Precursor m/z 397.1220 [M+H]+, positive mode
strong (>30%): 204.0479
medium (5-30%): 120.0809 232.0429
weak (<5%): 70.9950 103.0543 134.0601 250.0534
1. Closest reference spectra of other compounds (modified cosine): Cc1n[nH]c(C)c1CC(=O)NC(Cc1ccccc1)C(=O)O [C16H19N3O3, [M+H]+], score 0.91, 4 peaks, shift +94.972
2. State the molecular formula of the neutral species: C21H20N2O4S
3. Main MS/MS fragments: 232.0429 C12H10NO2S+, 204.0479 C11H10NOS+, 134.0601 C8H8NO+, 120.0809 C8H10N+
4. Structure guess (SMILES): COc1ccccc1-c1nc(CC(=O)NC(Cc2ccccc2)C(=O)O)cs1
5. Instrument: Orbitrap ID-X
6. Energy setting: 45% (normalized)
